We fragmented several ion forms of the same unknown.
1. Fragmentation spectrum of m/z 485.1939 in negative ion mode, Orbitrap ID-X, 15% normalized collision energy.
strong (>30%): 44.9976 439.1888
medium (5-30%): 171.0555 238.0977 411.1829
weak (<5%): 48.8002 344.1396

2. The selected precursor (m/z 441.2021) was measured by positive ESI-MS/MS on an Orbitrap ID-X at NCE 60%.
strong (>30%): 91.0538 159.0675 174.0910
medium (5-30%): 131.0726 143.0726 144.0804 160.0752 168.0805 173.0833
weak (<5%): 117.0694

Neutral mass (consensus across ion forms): 440.1957 from 485.1939 as [M+HCOO]-, 440.1948 from 441.2021 as [M+H]+
Question: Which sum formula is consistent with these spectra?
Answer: C25H24N6O2
Question: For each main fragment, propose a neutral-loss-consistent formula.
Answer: from the [M+H]+ precursor, 174.0910 C11H12NO+, 160.0752 C10H10NO+, 143.0726 C10H9N+, 131.0726 C9H9N+, 91.0538 C7H7+
Question: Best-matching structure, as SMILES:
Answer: COc1ccc2[nH]cc(CCNC(=O)c3nnn(Cc4ccccc4)c3-n3cccc3)c2c1
